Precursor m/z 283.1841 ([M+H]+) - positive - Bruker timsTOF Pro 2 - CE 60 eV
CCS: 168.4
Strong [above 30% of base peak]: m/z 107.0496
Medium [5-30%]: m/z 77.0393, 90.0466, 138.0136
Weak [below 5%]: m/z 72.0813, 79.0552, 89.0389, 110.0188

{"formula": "C15H26N2OS", "smiles": "CC(C)C(CNCc1ccc(S(C)=O)cc1)N(C)C"}
